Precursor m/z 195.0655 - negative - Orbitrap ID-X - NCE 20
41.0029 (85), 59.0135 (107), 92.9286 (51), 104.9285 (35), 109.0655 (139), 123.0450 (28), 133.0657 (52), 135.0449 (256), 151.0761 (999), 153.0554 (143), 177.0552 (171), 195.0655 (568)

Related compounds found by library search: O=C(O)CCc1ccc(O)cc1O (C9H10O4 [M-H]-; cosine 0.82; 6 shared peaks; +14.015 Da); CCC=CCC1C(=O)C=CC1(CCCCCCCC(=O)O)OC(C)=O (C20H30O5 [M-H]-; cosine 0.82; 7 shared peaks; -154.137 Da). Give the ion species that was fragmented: [M-H]-. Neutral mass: 196.0736. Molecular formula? C10H12O4. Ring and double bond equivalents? 5. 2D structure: Cc1oc(=O)ccc1CCCC(=O)O.
